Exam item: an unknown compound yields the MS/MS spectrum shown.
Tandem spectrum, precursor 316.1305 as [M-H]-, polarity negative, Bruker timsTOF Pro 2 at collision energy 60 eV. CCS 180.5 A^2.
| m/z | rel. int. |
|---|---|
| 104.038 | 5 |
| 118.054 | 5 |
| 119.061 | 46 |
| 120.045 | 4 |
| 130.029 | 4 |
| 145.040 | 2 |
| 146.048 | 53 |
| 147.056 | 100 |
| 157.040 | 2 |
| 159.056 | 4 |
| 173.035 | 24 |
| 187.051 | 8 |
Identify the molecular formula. C16H19N3O4. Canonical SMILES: O=C(CN1CCCCC(O)C1=O)Nc1ccc2c(c1)CC(=O)N2.
